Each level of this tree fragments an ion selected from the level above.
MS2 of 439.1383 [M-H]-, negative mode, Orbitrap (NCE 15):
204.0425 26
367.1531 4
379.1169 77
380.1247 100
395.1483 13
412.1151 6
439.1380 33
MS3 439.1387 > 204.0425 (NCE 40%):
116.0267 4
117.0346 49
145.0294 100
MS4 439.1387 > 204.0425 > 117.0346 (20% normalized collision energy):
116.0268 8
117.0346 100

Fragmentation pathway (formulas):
C24H23O8- -(C13H15O4)-> C11H8O4- -(C3H3O3)-> C8H5O-
- Formula: C24H24O8
- Compound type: Fatty acid esters
- Compound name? Butyrolactone III
- Annotation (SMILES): COC(=O)C1(Cc2ccc(O)c(CC3OC3(C)C)c2)OC(=O)C(O)=C1c1ccc(O)cc1
- Which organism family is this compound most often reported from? Trichocomaceae
